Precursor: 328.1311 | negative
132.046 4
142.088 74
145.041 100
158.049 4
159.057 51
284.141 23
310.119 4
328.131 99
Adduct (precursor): [M-H]-. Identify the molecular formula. C17H19N3O4. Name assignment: 1-[2-(4-oxo-3,4-dihydroquinazolin-3-yl)acetamido]cyclohexane-1-carboxylic acid. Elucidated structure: O=C(Cn1cnc2ccccc2c1=O)NC1(C(=O)O)CCCCC1. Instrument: Bruker timsTOF Pro 2. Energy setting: 20/40/60 eV combined. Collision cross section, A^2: 184.2.
